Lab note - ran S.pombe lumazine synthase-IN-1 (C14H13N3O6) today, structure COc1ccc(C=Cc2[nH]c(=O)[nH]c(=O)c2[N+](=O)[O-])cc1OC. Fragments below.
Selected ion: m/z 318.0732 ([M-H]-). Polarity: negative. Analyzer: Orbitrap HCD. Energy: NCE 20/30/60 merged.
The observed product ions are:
m/z (Th)	Relative	Ion
318.0717	1000	C14H12N3O6-
41.9981	337	CNO-
109.0038	41	C4HN2O2-
136.0162	28
124.9990	21	C4HN2O3-
